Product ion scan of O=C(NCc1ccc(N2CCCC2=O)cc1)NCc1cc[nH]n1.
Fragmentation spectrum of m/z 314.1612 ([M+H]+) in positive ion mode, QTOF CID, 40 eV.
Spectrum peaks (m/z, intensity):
INTENSE (>30%)	81.0455 [C4H5N2+] 174.0917 [C11H12NO+]
MODERATE (5-30%)	98.0719 [C4H8N3+] 106.0657 [C7H8N+] 131.0860 [C10H11+]
FAINT (<5%)	146.0968 [C10H12N+]
CCS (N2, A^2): 166.8
